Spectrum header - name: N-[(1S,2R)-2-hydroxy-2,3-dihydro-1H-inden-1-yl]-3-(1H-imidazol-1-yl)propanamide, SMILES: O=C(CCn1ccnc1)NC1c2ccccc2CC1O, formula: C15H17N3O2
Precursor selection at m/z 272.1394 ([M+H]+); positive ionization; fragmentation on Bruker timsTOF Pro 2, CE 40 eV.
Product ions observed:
69.0445 10 C3H5N2+
72.0442 35 C3H6NO+
79.0539 5 C6H7+
91.0541 8 C7H7+
103.0546 5 C8H7+
105.0700 32 C8H9+
115.0543 15 C9H7+
133.0648 100 C9H9O+
CCS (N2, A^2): 164.2
